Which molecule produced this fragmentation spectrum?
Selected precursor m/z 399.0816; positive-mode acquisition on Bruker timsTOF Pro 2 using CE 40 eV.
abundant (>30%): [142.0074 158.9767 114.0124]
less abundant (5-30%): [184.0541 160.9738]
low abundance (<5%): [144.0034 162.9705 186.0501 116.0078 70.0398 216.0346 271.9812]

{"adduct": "[M+H]+", "precursor_ion": "C17H21Cl2N4OS+", "formula": "C17H20Cl2N4OS", "groups": "amide, thioether, benzene ring, aryl chloride", "smiles": "CC(C)n1cnnc1SCC(=O)N(Cc1ccc(Cl)c(Cl)c1)C1CC1", "name": "N-cyclopropyl-N-[(3,4-dichlorophenyl)methyl]-2-{[4-(propan-2-yl)-4H-1,2,4-triazol-3-yl]sulfanyl}acetamide"}
